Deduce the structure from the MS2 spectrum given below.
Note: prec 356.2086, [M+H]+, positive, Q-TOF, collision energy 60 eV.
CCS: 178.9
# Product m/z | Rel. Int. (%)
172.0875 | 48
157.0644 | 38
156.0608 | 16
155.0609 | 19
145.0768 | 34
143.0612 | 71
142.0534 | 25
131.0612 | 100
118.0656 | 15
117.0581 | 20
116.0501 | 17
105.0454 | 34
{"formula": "C19H25N5O2", "smiles": "Cn1cc(CN2CCN(C(=O)C3CCCO3)CC2)c(-c2cccnc2)n1"}
